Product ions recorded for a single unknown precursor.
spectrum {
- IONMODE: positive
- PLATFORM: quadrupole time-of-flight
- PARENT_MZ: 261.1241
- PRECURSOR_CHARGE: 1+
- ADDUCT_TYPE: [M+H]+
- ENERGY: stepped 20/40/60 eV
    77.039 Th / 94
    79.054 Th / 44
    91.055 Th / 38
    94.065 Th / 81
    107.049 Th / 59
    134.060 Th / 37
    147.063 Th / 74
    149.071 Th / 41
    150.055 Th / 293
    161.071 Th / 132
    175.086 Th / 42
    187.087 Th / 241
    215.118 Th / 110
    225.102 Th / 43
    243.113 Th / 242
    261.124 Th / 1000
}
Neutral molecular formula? C14H16N2O3. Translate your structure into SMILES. Cc1ccc2oc(N3CCCC(C(=O)O)C3)nc2c1.
